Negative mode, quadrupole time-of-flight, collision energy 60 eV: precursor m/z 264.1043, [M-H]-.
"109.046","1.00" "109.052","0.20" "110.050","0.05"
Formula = C14H16FNO3
Fragments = 109.052 C6H7NO-, 109.046 C7H6F-
Smiles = C1(C(C)(NC(=O)c2ccc(F)c(C)c2)C(=O)O)CC1
